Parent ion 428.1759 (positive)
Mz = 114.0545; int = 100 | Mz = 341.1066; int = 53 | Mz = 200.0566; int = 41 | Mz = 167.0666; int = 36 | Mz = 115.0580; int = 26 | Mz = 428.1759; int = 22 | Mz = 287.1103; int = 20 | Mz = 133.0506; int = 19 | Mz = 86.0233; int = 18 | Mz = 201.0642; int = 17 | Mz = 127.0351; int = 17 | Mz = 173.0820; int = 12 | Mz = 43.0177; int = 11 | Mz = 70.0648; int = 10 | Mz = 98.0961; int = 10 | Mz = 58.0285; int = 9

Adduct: [M]+
Formula: C21H22F2N6O2
Rdbe: 13
Class: Phenylpyrrolidines
Groups: alcohol, urea, benzene ring, pyrrolidine, pyrazole, pyrimidine, aryl fluoride
Smiles: c1nn2ccc(N3CCCC3c3cc(F)ccc3F)nc2c1NC(=O)N1CCC(O)C1
Name: Larotrectinib
Instrument: Orbitrap ID-X
Collision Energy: merged NCE 20/30/60
